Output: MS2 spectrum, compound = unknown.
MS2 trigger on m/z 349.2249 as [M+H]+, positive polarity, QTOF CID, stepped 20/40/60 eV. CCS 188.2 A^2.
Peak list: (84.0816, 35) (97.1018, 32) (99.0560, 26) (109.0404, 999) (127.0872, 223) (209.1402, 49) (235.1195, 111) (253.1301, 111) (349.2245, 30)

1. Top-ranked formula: C18H28N4O3
2. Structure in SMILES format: O=C(OCC1CCCCC1)N1CCC(NC(=O)c2cnn(C)c2)CC1
3. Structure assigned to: cyclohexylmethyl 4-(1-methyl-1H-pyrazole-4-amido)piperidine-1-carboxylate
